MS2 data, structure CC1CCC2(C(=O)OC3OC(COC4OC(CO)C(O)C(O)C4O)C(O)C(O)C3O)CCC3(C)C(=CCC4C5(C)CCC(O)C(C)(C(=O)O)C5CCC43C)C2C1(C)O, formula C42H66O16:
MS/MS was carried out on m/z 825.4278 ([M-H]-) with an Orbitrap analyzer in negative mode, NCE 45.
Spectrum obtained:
**LARGE [> 30 %]** 483.3102, 501.3205
**MEDIUM [5–30 %]** 59.0134, 71.0134, 89.0240, 101.0240, 439.3200, 457.3308
